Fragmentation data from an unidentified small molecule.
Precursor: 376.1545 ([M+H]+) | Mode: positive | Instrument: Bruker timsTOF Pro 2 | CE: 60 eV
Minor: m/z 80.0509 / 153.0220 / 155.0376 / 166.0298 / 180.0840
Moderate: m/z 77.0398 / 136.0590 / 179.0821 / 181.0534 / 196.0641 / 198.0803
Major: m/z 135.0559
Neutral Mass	375.1462
Precursor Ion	C18H23ClN5O2+
Fragments	198.0803 C9H13ClN3+; 196.0641 C9H11ClN3+; 181.0534 C9H10ClN2+; 179.0821 C9H11N2O2+; 153.0220 C7H6ClN2+; 135.0559 C7H7N2O+; 80.0509 C5H6N+
Formula	C18H22ClN5O2
Rdbe	10
Groups	amide, piperidine, pyrazole, pyrimidine, aryl chloride
Name	rac-5-chloro-2-{1-[(5R,7S)-5,7-dimethyl-1H,4H,5H,7H-pyrano[3,4-c]pyrazole-3-carbonyl]piperidin-4-yl}pyrimidine
Smiles	C1CN(C(=O)c2n[nH]c3c2CC(C)OC3C)CCC1c1ncc(Cl)cn1
